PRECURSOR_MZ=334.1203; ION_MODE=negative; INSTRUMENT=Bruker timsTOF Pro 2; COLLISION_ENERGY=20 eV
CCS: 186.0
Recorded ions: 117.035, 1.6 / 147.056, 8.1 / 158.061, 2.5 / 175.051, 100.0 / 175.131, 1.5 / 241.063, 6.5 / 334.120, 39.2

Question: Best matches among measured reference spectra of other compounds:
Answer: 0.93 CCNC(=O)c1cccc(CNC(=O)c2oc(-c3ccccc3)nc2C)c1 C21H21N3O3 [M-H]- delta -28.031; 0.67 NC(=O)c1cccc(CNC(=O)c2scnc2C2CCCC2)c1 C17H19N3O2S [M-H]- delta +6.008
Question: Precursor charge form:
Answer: [M-H]-
Question: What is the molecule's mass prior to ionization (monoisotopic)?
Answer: 335.1270
Question: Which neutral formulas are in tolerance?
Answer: C16H18FN3O4 (-1.7 ppm), C19H17N3O3 (+1.7 ppm), C18H22ClNO3 (-3.7 ppm), C9H24ClFN5O3P (-4.0 ppm), C16H18F5NO (-9.8 ppm); 58 CHNOPSFCl formulas within 10 ppm
Question: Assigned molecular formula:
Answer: C19H17N3O3
Question: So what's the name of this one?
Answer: 2-[(4-methyl-2-phenyl-1,3-oxazol-5-yl)formamido]-N-phenylacetamide
Question: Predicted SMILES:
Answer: Cc1nc(-c2ccccc2)oc1C(=O)NCC(=O)Nc1ccccc1
